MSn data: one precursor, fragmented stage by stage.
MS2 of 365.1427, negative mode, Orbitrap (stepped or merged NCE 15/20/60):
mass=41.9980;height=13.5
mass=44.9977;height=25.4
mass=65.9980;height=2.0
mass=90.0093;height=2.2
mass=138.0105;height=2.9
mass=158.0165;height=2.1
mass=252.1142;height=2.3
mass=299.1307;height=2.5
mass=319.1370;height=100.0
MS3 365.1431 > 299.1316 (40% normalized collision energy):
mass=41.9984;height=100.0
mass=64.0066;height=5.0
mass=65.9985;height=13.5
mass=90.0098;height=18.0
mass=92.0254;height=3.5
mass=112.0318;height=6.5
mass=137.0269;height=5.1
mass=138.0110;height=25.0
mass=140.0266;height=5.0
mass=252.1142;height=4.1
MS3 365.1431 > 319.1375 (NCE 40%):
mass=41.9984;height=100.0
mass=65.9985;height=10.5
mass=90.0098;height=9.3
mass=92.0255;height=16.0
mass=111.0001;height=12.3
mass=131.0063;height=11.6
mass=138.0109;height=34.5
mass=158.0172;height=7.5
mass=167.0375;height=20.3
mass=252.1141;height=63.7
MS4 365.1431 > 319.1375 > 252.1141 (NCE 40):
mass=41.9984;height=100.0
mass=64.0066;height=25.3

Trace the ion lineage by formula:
C17H19F2N4O3- -(CH3FO2)-> C16H16FN4O-
C17H19F2N4O3- -(CH2O2)-> C16H17F2N4O- -(CH3F2N)-> C15H14N3O-
Adduct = [M+HCOO]-
Formula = C16H18F2N4O
Smiles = Cc1ccccc1CC1CN(C(=O)Nc2cnn(C(F)F)c2)C1
